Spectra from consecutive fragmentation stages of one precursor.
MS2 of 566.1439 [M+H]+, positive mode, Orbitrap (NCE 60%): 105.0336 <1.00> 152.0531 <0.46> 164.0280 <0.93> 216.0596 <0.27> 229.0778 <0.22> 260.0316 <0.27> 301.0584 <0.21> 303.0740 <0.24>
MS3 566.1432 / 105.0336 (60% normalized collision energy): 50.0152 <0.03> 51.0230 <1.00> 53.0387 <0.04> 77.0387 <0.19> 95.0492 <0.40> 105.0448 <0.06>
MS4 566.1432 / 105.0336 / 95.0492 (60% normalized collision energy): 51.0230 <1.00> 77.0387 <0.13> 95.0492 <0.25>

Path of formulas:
C29H24N7O2S2+, minus C22H19N7OS2 gives C7H5O+
Elemental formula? C29H23N7O2S2
Give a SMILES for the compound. O=C(c1ccccc1)c1ccc2nc(NC(=O)c3csc(C4CCN(c5ncnc6ccsc56)CC4)n3)[nH]c2c1
